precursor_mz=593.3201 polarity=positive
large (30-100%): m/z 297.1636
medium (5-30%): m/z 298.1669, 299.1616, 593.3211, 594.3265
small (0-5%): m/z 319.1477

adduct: [2M+H]+
formula: C15H24N2O2S
instrument: Bruker timsTOF Pro 2
collision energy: 20 eV
ccs: 238.4
